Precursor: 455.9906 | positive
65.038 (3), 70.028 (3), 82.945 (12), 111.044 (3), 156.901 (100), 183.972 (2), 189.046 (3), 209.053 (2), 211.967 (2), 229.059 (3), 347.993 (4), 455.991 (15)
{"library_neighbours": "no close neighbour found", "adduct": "[M+H]+", "formula": "C16H11Cl3F3N3O3", "precursor_ion": "C16H12Cl3F3N3O3+", "fragments": "156.901 C3Cl3O+", "class": "Azoles / Pyrazoles", "smiles": "CCOC(=O)c1cnn(-c2ccc(NC(=O)C(Cl)=C(Cl)Cl)cc2)c1C(F)(F)F", "name": "Pyr3", "instrument": "Orbitrap ID-X", "collision_energy": "merged NCE 20/45/60"}
